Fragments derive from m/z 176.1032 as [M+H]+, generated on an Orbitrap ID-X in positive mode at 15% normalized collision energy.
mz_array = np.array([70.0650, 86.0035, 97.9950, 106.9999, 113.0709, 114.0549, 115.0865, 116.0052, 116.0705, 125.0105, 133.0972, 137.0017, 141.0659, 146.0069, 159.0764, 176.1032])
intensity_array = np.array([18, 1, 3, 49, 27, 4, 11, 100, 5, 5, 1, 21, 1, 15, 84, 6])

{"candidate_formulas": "C6H13N3O3 (+1.3 ppm)", "formula": "C6H13N3O3", "fragments": "159.0764 C6H11N2O3+; 116.0705 C5H10NO2+; 115.0865 C5H11N2O+; 113.0709 C5H9N2O+; 70.0650 C4H8N+", "neutral_losses": "H3N (ammonia) to 159.0764", "class": "Amino acids, peptides, and analogues", "smiles": "NC(=O)NCCCC(N)C(=O)O", "name": "citrulline", "reported_from": "Caenorhabditis elegans, Homo sapiens, Escherichia coli, Allium sativum and others"}
